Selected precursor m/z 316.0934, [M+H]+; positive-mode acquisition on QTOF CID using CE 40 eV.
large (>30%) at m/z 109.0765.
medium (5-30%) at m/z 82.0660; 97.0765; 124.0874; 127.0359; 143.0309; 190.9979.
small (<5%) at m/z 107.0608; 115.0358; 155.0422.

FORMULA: C13H15F2N3O2S
SMILES: Cc1cc(F)c(S(=O)(=O)NCc2cnn(C)c2C)cc1F
